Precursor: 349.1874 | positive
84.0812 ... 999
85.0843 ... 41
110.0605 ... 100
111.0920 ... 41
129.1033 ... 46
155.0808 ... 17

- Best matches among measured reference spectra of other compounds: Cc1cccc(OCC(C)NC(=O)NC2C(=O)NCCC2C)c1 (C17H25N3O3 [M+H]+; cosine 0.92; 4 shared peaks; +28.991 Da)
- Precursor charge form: [M+H]+
- Neutral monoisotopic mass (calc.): 348.1798
- Anyone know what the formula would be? C17H24N4O4
- What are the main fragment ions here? 129.1033 C6H13N2O+; 111.0920 C6H11N2+; 110.0605 C6H8NO+; 84.0812 C5H10N+
- Which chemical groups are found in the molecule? amide, lactam, urea, benzene ring
- Suggested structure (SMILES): CC(=O)Nc1cccc(OCCNC(=O)NC2CCCCNC2=O)c1
- Instrument: Bruker timsTOF Pro 2
- Collision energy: 60 eV
- Collision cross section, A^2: 178.8
